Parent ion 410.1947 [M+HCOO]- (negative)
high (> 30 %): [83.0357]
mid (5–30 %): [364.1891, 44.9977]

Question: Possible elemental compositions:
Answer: C19H23N7O (+0.2 ppm), C16H32NO6P (-0.6 ppm), C19H31N3S2 (+1.5 ppm), C18H36ClNS2 (-3.5 ppm); 21 CHNOPSFCl formulas within 5 ppm
Question: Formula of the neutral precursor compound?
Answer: C19H23N7O
Question: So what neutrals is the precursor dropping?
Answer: CH2O2 (formic acid from the adduct) to 364.1891
Question: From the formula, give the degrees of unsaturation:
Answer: 12
Question: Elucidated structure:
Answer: Cc1nnnn1C(Cc1ccccc1)C(=O)NCc1cccc(N(C)C)n1
Question: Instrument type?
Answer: Orbitrap ID-X
Question: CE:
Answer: 15% (normalized)
